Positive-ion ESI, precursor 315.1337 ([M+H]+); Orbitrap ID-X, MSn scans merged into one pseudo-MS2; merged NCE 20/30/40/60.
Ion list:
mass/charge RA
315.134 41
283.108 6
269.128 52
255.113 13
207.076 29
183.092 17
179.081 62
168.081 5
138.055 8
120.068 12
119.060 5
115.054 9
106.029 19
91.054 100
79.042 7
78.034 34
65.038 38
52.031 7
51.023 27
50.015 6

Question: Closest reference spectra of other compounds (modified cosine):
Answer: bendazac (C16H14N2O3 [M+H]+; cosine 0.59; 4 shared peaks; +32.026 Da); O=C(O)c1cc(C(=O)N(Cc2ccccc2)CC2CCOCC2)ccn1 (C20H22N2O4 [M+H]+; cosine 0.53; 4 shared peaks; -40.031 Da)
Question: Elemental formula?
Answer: C17H18N2O4
Question: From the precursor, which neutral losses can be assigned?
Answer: CH2O2 (formic acid (or H2O + CO)) to 269.128
Question: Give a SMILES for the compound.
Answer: c1cccc(Cn2c(C=C(CC(=O)O)C(=O)OC)cnc2C)c1
